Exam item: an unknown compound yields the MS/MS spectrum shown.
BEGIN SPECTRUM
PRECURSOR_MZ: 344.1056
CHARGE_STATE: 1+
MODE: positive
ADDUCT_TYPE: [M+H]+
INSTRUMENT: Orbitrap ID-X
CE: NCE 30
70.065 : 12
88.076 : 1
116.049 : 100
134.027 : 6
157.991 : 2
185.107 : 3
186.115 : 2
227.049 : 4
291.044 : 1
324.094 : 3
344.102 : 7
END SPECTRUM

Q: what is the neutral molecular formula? C17H17N3O3S
Compound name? 3-{[2-OXO-5-(PYRROLIDINE-1-SULFONYL)-1,2-DIHYDROPYRIDIN-1-YL]METHYL}BENZONITRILE
Which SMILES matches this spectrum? c1c(S(=O)(=O)N2CCCC2)ccc(=O)n1Cc1cccc(C#N)c1
